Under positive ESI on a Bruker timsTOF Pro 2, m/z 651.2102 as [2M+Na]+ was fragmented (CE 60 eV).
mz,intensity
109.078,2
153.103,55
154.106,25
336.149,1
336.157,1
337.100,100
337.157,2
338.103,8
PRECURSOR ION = C28H38F2N4NaO6S2+
FORMULA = C14H19FN2O3S
RDBE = 6
SMILES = O=C(CN1CCCS(=O)(=O)CC1)NCc1ccccc1F
